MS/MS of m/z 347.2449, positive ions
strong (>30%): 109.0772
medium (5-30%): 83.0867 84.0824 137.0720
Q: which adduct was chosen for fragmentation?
[M+H]+
Formula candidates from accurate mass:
C19H30N4O2 (+2.2 ppm), C18H35ClN2O2 (-3.1 ppm), C19H38OS2 (+3.5 ppm), C18H34O6 (+6.0 ppm); 18 CHNOPSFCl formulas within 10 ppm
Provide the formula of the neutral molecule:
C19H30N4O2
Fragment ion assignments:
137.0720 C7H9N2O+, 109.0772 C6H9N2+, 84.0824 C5H10N+, 83.0867 C6H11+
Going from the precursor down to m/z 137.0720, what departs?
C12H22N2O
What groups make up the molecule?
amide; piperidine; pyrazole
Compound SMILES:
C1CN(C(=O)Cc2c(C)n[nH]c2C)CCC1NC(=O)C1CCCCC1
Instrument:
Bruker timsTOF Pro 2
CE:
60 eV
Collision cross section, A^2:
189.7
